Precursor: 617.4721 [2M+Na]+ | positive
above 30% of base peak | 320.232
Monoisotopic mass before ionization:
297.2416
Chemical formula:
C16H31N3O2
Instrument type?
Bruker timsTOF Pro 2
Which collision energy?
stepped 20/40/60 eV
CCS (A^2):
260.1
